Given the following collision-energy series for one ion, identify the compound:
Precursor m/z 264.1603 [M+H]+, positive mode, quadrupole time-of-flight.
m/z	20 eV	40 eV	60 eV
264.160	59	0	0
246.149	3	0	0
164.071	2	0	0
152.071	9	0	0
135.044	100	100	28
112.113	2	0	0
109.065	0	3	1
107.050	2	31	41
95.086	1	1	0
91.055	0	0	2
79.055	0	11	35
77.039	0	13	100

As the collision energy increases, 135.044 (C8H7O2+) gives way to 77.039 (C6H5+) as the dominant ion.
Fragments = 135.044 C8H7O2+, 107.050 C7H7O+, 79.055 C6H7+, 77.039 C6H5+
Formula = C15H21NO3
Smiles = Cc1ccc(C(=O)NCCC2CCCCO2)cc1O
